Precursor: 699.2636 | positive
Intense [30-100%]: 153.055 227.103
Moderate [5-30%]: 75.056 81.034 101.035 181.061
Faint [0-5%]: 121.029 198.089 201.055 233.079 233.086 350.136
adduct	[2M+H]+
formula	C16H19N3O6
smiles	COC(=O)c1cc(CNC(=O)CNC(=O)NCc2ccco2)oc1C
instrument	Bruker timsTOF Pro 2
collision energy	40 eV
ccs	247.2
